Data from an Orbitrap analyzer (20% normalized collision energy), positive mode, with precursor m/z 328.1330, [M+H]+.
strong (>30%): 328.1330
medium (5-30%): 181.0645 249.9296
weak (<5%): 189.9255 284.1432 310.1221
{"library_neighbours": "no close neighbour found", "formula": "C22H17NO2", "fragments": "310.1221 C22H16NO+, 284.1432 C21H18N+", "groups": "benzene ring", "smiles": "Cc1ccc(-n2c(=O)c3ccccc3c3ccccc3c2=O)c(C)c1", "name": "6-(2,4-dimethylphenyl)-5H-dibenzo[c,e]azepine-5,7(6H)-dione"}
